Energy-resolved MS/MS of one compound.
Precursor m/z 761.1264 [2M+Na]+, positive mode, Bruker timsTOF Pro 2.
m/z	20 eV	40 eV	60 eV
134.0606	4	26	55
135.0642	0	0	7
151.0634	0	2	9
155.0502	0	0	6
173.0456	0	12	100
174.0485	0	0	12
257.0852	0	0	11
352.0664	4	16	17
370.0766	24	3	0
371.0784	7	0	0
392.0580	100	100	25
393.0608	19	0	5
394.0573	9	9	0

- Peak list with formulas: 134.0606 C8H8NO+
- Which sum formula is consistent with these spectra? C16H16FNO6S
- Any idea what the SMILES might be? COc1cc(F)c(S(=O)(=O)Nc2c(C)cccc2C(=O)O)cc1OC
